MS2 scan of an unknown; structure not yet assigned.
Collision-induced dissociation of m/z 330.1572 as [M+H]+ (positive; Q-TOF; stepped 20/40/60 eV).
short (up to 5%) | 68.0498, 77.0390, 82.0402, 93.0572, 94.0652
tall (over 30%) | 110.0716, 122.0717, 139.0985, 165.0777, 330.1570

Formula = C16H19N5O3
Smiles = O=C(NCc1nnc2n1CCC2)NCC1COc2ccccc2O1
